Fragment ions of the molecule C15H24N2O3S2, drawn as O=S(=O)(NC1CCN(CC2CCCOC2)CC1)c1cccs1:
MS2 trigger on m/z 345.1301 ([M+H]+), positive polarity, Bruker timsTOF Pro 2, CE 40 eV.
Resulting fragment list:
mass = { 70.065, 96.081, 98.097, 182.154, 259.057, 345.130 };
rel_int = { 8.3, 2.2, 100.0, 7.8, 6.1, 6.7 };
ion = ["C4H8N+", "C6H10N+", "C6H12N+", "C11H20NO+", "C10H15N2O2S2+", "C15H25N2O3S2+"]
CCS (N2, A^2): 176.3
